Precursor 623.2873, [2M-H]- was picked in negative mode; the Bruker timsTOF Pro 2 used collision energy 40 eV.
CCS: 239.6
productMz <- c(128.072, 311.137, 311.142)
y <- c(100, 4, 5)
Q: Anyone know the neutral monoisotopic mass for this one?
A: 312.1474
Q: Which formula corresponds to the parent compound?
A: C18H20N2O3
Q: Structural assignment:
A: CC1(C(=O)O)CCN(C(=O)NCc2ccc3ccccc3c2)C1
